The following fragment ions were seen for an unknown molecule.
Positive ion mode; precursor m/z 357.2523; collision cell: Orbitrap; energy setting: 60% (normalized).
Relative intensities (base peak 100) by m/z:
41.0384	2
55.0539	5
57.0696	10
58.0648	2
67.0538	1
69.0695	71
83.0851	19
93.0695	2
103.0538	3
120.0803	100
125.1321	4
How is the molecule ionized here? [M+H]+. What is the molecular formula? C22H32N2O2. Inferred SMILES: CC(C)C1CCC(C(=O)NC(Cc2ccccc2)C(=O)NC2CC2)CC1.
